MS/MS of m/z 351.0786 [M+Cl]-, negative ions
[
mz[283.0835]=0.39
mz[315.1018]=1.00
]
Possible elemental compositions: C13H20N2O5S (-0.3 ppm), C19H18F2S (-1.7 ppm), C13H17F5O3 (-1.9 ppm); 28 CHNOPSFCl formulas within 5 ppm
What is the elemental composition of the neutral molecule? C13H20N2O5S
PRECURSOR_FORMULA: C13H20ClN2O5S-
Main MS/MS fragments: 315.1018 C13H19N2O5S-
Which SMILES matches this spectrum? CCC1(NC(=O)c2cc(S(N)(=O)=O)c(C)o2)CCOCC1
Instrument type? Orbitrap ID-X
Which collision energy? 20% (normalized)
